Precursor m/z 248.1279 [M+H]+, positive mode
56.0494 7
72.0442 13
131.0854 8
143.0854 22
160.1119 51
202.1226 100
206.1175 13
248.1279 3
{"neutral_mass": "247.1208", "candidate_formulas": "C14H17NO3 (-0.9 ppm), C8H18N5O2P (+3.3 ppm), C9H17F4NO2 (+4.4 ppm); 6 CHNOPSFCl formulas within 5 ppm", "formula": "C14H17NO3", "smiles": "c1(C2(C(=O)O)CCN(C(C)=O)CC2)ccccc1", "name": "1-acetyl-4-phenylpiperidine-4-carboxylic acid", "instrument": "Orbitrap ID-X", "collision_energy": "NCE 30%"}
